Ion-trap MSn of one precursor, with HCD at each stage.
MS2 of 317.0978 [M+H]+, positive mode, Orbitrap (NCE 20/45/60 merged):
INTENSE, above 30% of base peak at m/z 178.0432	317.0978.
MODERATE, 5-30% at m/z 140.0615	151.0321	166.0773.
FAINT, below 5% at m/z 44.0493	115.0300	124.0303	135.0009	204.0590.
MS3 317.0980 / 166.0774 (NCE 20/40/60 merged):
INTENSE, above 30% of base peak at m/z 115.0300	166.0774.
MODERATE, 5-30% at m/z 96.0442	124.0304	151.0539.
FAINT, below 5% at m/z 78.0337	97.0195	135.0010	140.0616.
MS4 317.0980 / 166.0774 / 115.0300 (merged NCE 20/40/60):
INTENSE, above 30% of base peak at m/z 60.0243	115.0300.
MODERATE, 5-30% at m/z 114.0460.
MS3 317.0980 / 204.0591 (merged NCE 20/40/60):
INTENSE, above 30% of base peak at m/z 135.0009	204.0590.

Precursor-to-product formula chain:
C14H14FN6S+, minus C6H5N3S gives C8H9FN3+, minus CH6FN gives C7H3N2+
C14H14FN6S+, minus C4H4FN3 gives C10H10N3S+
1. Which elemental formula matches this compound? C14H13FN6S
2. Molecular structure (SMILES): Fc1cnc(N2CCN(c3ncnc4sccc34)CC2)nc1
